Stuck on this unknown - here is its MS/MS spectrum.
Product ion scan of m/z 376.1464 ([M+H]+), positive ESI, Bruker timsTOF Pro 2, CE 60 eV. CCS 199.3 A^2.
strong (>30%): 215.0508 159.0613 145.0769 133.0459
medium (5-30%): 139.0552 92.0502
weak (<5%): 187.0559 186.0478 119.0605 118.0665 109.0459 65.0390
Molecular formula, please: C22H18FN3O2. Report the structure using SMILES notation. O=C(NCCc1nc2ccccc2[nH]1)c1ccc(Oc2ccc(F)cc2)cc1.
